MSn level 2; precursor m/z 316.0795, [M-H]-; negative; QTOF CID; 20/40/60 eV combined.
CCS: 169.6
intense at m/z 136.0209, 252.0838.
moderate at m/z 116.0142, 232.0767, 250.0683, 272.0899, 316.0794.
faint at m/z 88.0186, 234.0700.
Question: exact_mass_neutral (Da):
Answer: 317.0863
Question: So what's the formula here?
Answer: C17H13F2NO3
Question: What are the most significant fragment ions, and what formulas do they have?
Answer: 272.0899 C16H12F2NO-; 136.0209 C7H3FNO-; 116.0142 C7H2NO-
Question: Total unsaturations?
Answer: 11
Question: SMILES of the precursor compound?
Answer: CC1(C(=O)Nc2ccc(F)cc2F)Cc2ccccc2C(=O)O1
